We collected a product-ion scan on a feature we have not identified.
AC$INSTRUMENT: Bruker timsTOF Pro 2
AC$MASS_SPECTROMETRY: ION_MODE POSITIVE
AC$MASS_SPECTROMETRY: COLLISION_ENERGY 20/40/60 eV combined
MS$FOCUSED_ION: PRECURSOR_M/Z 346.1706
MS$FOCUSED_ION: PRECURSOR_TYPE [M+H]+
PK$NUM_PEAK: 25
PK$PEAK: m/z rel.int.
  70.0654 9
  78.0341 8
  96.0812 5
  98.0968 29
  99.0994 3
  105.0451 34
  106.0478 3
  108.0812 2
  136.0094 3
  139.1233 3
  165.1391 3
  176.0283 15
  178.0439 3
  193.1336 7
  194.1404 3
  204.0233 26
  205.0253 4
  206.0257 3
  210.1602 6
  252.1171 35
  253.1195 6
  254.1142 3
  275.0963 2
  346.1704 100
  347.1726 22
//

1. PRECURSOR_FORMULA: C17H24N5OS+
2. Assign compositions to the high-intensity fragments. 252.1171 C12H18N3OS+; 204.0233 C9H6N3OS+; 176.0283 C8H6N3S+; 98.0968 C6H12N+; 70.0654 C4H8N+
3. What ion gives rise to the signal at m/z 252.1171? C12H18N3OS+
4. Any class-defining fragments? 70.0654 = pyrrolinium (proline/pyrrolidine immonium)
5. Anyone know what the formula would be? C17H23N5OS
6. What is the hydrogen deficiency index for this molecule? 9
7. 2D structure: N(CC)(C(=O)c1csc(Nc2ccccn2)n1)C1CCN(CC)C1
